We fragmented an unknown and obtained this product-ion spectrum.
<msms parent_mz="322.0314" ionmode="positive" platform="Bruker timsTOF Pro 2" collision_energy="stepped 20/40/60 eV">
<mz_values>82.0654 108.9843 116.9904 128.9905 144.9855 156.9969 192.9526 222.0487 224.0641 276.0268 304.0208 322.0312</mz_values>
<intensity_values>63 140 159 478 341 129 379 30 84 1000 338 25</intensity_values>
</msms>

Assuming [M+H]+, what neutral mass results? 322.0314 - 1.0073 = 321.0241 Da.
Elemental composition C12H13ClFNO4S (+1.1 ppm, RDBE 6), picked from 83 formulas within 10 ppm.
Interpreting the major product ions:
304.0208 C12H12ClFNO3S+, loss of water (H2O)
276.0268 C11H12ClFNO2S+, loss of formic acid (or H2O + CO) (CH2O2)
192.9526 C6H3ClFO2S+, loss of C6H11NO2
128.9905 C6H3ClF+, loss of C6H11NO4S
108.9843 C6H2Cl+, loss of C6H12FNO4S
Cleavage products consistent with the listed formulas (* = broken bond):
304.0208 *C(=O)C1CN(S(=O)(=O)c2c(F)cccc2Cl)CC1C
276.0268 *C1CN(S(=O)(=O)c2c(F)cccc2Cl)CC1C
192.9526 *S(=O)(=O)c1c(F)cccc1Cl
128.9905 *c1c(F)cccc1Cl
ID: N1(S(=O)(=O)c2c(F)cccc2Cl)CC(C)C(C(=O)O)C1  FORMULA: C12H13ClFNO4S
